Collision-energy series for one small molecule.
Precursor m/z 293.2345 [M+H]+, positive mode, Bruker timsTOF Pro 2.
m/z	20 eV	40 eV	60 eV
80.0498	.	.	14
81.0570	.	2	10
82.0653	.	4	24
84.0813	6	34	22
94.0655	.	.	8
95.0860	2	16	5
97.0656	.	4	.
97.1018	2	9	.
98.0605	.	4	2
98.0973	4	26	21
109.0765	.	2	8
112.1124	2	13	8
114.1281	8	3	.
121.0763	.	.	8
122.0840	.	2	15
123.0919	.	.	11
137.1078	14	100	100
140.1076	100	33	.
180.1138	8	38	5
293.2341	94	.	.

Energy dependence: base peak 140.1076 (C8H14NO+) at low CE -> 137.1078 (C8H13N2+) at high CE.
Can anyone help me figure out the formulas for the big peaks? 180.1138 C9H14N3O+, 140.1076 C8H14NO+, 137.1078 C8H13N2+, 123.0919 C7H11N2+, 122.0840 C7H10N2+, 112.1124 C7H14N+, 98.0973 C6H12N+, 95.0860 C7H11+
So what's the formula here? C16H28N4O
Predicted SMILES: Cc1nn(C)c(C)c1CCNC(=O)N1CCCC1C(C)C
